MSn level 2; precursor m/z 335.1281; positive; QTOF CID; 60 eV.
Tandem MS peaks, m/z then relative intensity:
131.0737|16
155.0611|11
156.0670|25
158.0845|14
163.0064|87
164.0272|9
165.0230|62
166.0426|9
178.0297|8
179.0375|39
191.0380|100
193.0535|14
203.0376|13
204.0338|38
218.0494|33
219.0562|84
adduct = [M+H]+
neutral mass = 334.1197
precursor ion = C16H20ClN4O2+
fragments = 204.0338 C10H7ClN3+; 191.0380 C10H8ClN2+; 179.0375 C9H8ClN2+; 165.0230 C8H6ClN2+; 163.0064 C8H4ClN2+
formula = C16H19ClN4O2
rdbe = 9
groups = amide, tertiary amine, aniline nitrogen, nitrile, benzene ring, piperazine, aryl chloride
smiles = N#Cc1ccc(Cl)cc1N1CCN(C2(C(N)=O)CCOC2)CC1
